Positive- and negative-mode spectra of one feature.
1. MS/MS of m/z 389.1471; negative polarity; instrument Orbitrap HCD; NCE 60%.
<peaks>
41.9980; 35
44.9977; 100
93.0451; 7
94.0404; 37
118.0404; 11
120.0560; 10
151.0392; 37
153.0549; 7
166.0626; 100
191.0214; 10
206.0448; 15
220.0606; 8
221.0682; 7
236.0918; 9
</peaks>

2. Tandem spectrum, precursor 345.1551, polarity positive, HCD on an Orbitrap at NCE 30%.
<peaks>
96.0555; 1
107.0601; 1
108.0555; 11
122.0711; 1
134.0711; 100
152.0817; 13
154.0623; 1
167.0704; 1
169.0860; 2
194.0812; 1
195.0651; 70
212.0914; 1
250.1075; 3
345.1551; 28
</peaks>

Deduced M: 344.1489 from 389.1471 as [M+HCOO]-; 344.1478 from 345.1551 as [M+H]+.
What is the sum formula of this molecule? C17H20N4O4. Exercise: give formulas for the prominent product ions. from the [M+H]+ precursor, 195.0651 C10H11O4+; 134.0711 C7H8N3+; 108.0555 C5H6N3+. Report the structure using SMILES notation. c1(C(=O)NC2CN(c3cnccn3)C2)cc(OC)c(OC)c(OC)c1.
